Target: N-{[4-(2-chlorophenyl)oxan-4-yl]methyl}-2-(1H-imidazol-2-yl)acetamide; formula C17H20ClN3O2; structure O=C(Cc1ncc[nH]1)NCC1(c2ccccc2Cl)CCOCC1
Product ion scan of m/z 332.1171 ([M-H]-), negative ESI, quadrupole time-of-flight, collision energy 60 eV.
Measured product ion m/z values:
	182.061 [8]
	172.077 [9]
	159.080 [17]
	157.067 [7]
	141.070 [100]
	130.066 [11]
	130.062 [11]
	107.026 [43]
	103.056 [5]
	81.046 [37]
	79.030 [75]
